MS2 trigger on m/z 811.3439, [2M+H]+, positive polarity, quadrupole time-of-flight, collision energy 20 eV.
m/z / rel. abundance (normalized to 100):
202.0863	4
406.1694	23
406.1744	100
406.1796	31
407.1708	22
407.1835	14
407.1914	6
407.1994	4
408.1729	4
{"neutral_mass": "405.1689", "formula": "C23H23N3O4", "smiles": "O=C(NC(Cc1c[nH]c2ccccc12)C(=O)O)c1ccc(N2CCCCC2=O)cc1"}
